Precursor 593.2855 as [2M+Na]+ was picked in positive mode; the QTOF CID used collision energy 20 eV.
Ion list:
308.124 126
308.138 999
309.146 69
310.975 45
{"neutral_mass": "285.1477", "formula": "C16H19N3O2", "precursor_ion": "C32H38N6NaO4+", "fragments": "308.138 C16H19N3NaO2+"}
